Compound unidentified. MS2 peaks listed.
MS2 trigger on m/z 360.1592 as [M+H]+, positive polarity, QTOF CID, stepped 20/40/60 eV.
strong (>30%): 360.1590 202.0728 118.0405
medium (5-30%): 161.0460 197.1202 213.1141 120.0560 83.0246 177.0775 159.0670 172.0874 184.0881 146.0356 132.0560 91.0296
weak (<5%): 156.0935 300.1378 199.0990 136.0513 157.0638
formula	C16H18FN7O2
smiles	Cc1nnc(N2CC(F)CC2CN(C)C(=O)c2nccn3ccnc23)o1
